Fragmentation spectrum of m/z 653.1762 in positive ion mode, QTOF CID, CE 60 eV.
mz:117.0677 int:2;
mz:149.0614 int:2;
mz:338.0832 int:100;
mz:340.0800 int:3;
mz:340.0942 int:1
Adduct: [2M+Na]+
Formula: C17H17NO3S
Smiles: CSc1ccccc1C(=O)NCc1ccc2c(c1)OCCO2
